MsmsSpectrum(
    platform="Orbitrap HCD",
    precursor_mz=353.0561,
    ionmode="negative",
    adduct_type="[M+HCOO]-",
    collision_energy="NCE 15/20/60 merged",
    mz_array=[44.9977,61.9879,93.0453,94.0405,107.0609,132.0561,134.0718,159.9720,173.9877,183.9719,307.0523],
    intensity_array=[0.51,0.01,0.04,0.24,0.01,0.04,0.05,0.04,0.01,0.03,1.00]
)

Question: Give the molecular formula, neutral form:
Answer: C14H14Cl2N4
Question: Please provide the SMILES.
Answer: Clc1ccc(N2CCC(Nc3cnccn3)C2)cc1Cl
